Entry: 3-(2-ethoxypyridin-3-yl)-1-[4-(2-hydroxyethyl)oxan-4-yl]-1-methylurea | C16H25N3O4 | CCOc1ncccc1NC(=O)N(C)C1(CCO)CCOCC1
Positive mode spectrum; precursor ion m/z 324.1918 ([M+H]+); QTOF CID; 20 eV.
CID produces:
MINOR (<5%): 67.054 [C5H7+]
MODERATE (5-30%): 247.108 [C13H15N2O3+],165.066 [C8H9N2O2+],160.134 [C8H18NO2+],155.046,142.123 [C8H16NO+],137.035 [C6H5N2O2+],111.081 [C7H11O+],111.056 [C5H7N2O+],95.086 [C7H11+],93.070 [C7H9+]
MAJOR (>30%): 324.192 [C16H26N3O4+],293.150 [C15H21N2O4+],183.077 [C8H11N2O3+],139.087 [C7H11N2O+],81.070 [C6H9+]
Ion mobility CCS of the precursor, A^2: 180.2
